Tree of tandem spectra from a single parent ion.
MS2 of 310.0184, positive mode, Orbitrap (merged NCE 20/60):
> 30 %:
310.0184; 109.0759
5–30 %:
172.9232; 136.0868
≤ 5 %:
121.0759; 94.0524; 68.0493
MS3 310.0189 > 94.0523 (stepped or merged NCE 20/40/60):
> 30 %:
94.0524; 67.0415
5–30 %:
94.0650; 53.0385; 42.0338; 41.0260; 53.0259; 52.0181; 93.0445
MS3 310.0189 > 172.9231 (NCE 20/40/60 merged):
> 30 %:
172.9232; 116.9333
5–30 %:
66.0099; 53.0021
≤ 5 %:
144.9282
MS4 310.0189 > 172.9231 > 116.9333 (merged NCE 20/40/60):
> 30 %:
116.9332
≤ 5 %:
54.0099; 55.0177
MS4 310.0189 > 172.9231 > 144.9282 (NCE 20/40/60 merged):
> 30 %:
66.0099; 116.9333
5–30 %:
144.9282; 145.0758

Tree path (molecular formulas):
C12H13BrN3O2+ -(C7H7BrNO2)-> C5H6N2+
C12H13BrN3O2+ -(C7H11N3)-> C5H2BrO2+ -(C2O2)-> C3H2Br+
C12H13BrN3O2+ -(C7H11N3)-> C5H2BrO2+ -(CO)-> C4H2BrO+
{"adduct": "[M+H]+", "formula": "C12H12BrN3O2", "smiles": "Cn1cnc2c1CN(C(=O)c1ccc(Br)o1)CC2", "name": "5-(5-BROMOFURAN-2-CARBONYL)-3-METHYL-3H,4H,5H,6H,7H-IMIDAZO[4,5-C]PYRIDINE"}
